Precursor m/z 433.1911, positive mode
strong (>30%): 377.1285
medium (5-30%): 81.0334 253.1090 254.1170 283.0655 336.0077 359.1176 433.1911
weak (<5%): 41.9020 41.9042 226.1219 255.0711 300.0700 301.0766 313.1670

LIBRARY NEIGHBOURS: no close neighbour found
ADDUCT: [M+H]+
NEUTRAL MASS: 432.1831
CANDIDATE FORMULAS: C12H27F6N6O2P (+0.2 ppm), C21H34ClO5P (+1.4 ppm), C21H28N4O4S (+1.6 ppm); 86 CHNOPSFCl formulas within 5 ppm
FORMULA: C21H28N4O4S
FRAGMENTS: 377.1285 C17H21N4O4S+, 359.1176 C17H19N4O3S+, 283.0655 C14H11N4OS+, 253.1090 C14H13N4O+
NAME: RIP2 kinase inhibitor 2
SMILES: COCCOc1cc2nccc(Nc3n[nH]c(C)c3C)c2cc1S(=O)(=O)C(C)(C)C
INSTRUMENT: Orbitrap ID-X
COLLISION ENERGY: 30% (normalized)
